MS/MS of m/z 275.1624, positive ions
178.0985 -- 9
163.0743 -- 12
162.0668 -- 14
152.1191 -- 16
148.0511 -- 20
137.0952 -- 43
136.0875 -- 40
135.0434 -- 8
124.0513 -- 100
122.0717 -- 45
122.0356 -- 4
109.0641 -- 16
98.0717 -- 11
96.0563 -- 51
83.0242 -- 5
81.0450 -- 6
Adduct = [M+H]+
Candidate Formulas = C13H18N6O (+3.3 ppm), C7H20F2N6O3 (-5.0 ppm), C17H22O3 (-6.5 ppm), C10H22N6OS (-9.0 ppm); 14 CHNOPSFCl formulas within 10 ppm
Formula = C13H18N6O
Fragments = 136.0875 C7H10N3+; 124.0513 C5H6N3O+; 96.0563 C4H6N3+
Smiles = Cn1ccc(NC(=O)Nc2ccc(C(C)(C)C)nn2)n1
Instrument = Bruker timsTOF Pro 2
Collision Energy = 60 eV
Ccs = 167.2
